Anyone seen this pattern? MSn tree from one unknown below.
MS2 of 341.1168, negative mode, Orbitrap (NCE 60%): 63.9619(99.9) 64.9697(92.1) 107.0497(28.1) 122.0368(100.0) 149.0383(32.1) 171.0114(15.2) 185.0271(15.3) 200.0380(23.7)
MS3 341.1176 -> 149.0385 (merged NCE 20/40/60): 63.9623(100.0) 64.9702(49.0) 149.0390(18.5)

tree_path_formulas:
C15H21N2O5S- -(C11H12O3)-> C4H9N2O2S-
{"adduct": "[M-H]-", "formula": "C15H22N2O5S", "smiles": "COc1ccc(C)cc1S(=O)(=O)N1CCN(CCC(=O)O)CC1"}
